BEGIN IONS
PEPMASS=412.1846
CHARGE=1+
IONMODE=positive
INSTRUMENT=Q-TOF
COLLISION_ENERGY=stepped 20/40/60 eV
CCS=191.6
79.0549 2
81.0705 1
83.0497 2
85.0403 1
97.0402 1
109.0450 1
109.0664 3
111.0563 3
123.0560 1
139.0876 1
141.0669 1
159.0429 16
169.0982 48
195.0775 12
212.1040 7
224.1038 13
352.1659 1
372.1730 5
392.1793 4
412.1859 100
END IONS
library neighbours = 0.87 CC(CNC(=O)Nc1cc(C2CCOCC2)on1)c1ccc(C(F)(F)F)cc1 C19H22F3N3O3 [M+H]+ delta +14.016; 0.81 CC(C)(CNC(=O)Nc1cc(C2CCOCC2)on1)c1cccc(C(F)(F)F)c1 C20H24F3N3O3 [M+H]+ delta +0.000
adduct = [M+H]+
neutral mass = 411.1770
formula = C20H24F3N3O3
smiles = CC(C)(CNC(=O)Nc1cc(C2CCOCC2)on1)c1ccc(C(F)(F)F)cc1
